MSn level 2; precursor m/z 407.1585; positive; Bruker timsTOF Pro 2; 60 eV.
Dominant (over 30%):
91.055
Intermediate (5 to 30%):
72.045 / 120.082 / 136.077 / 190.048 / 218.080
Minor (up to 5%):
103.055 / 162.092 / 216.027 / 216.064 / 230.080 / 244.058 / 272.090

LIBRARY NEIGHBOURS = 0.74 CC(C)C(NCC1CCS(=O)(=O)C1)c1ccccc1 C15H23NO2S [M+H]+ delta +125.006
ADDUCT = [M+H]+
FORMULA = C21H21F3N2O3
PRECURSOR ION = C21H22F3N2O3+
SMILES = O=C(Cc1ccccc1)NCCC(=O)N1CCCc2cc(OC(F)(F)F)ccc21
